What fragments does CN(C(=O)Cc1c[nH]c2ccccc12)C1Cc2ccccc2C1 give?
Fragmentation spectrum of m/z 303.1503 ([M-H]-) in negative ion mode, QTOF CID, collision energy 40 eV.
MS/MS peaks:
>30%: 105.071 [C8H9-],128.051 [C9H6N-],130.066 [C9H8N-],146.098 [C10H12N-],187.088 [C11H11N2O-] | 5-30%: 115.056 [C9H7-],144.081 [C10H10N-],157.054 [C10H7NO-]
